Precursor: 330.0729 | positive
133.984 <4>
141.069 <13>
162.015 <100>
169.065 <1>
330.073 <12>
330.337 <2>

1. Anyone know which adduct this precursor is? [M+H]+
2. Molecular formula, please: C16H15N3OS2
3. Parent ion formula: C16H16N3OS2+
4. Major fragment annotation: 162.015 C4H8N3S2+; 141.069 C11H9+; 133.984 C2H4N3S2+
5. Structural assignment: CCSc1nnc(NC(=O)Cc2cccc3ccccc23)s1
6. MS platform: Orbitrap ID-X
7. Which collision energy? NCE 30
